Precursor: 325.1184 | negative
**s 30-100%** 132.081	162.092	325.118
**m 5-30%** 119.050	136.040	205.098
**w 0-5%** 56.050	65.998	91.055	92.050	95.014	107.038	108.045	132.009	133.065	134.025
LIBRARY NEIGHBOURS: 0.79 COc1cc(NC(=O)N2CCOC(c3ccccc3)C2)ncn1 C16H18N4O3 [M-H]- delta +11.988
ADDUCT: [M-H]-
NEUTRAL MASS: 326.1267
CANDIDATE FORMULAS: C13H19ClN6O2 (-0.4 ppm), C14H22F3O3P (-0.6 ppm), C8H20Cl2N10 (+2.2 ppm), C18H18N2O4 (-3.0 ppm), C18H24ClFS (-4.4 ppm); 27 CHNOPSFCl formulas within 5 ppm
FORMULA: C18H18N2O4
SMILES: c1cc(NC(=O)N2CCOC(c3ccccc3)C2)cc2c1OCO2
INSTRUMENT: Orbitrap ID-X
COLLISION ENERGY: stepped or merged NCE 20/30/60
